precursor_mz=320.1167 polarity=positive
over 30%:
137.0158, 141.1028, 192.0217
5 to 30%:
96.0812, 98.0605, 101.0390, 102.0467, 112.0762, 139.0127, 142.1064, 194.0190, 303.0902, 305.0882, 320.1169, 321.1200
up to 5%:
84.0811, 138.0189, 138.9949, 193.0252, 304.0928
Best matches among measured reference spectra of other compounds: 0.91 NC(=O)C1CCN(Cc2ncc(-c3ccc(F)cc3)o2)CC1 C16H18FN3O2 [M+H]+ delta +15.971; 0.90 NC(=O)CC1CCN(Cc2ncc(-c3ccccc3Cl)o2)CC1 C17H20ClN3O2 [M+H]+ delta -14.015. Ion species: [M+H]+. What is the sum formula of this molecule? C16H18ClN3O2. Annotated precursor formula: C16H19ClN3O2+. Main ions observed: 303.0902 C16H16ClN2O2+; 192.0217 C10H7ClNO+; 141.1028 C7H13N2O+. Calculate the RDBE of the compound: 9. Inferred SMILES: NC(=O)C1CCN(Cc2ncc(-c3ccc(Cl)cc3)o2)CC1. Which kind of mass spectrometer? Bruker timsTOF Pro 2. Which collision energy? 20/40/60 eV combined. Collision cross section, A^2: 180.2.
